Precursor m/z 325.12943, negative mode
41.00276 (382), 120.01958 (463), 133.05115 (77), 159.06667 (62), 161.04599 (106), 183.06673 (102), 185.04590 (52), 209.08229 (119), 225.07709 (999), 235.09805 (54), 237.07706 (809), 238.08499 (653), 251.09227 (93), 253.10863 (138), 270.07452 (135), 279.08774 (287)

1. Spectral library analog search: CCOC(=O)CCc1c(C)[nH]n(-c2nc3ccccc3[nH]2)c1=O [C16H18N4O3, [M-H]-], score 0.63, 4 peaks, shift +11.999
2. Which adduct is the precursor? [M-H]-
3. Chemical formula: C17H18N4O3
4. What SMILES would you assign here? CCOC(=O)CCc1c(C)nc2nc(-c3ccccc3)[nH]n2c1=O
5. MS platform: Orbitrap ID-X
6. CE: 60% (normalized)
